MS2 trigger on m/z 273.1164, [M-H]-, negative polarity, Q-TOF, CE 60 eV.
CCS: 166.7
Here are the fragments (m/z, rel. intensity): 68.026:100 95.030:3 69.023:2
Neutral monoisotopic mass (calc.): 274.1230. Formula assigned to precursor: C14H14FN4O-. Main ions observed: 95.030 C6H4F-; 68.026 C2H2N3-. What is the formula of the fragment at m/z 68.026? C2H2N3-. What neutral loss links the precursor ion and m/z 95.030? C8H10N4O. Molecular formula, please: C14H15FN4O. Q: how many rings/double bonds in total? 9. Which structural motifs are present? amide; benzene ring; aryl fluoride. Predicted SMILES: O=C(CCn1ccnn1)NC1CC1c1ccc(F)cc1. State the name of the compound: N-[(1R,2S)-2-(4-fluorophenyl)cyclopropyl]-3-(1H-1,2,3-triazol-1-yl)propanamide.
